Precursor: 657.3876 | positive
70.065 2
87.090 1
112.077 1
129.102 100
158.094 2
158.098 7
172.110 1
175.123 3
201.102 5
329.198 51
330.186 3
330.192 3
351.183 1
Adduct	[2M+H]+
Formula	C18H24N4O2
Precursor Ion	C36H49N8O4+
Fragments	329.198 C18H25N4O2+, 158.098 C11H12N+, 129.102 C6H13N2O+
Groups	amide, urea, benzene ring, indole, pyrrolidine
Smiles	CC(=O)N1CCC(NC(=O)NCCc2c[nH]c3cc(C)ccc23)C1
Instrument	Bruker timsTOF Pro 2
Collision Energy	40 eV
Ccs	242.9
